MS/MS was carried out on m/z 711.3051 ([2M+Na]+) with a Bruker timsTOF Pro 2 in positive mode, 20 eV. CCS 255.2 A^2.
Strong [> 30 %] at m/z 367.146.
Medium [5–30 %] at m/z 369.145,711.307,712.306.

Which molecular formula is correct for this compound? C16H25FN2O3S. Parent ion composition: C32H50F2N4NaO6S2+.
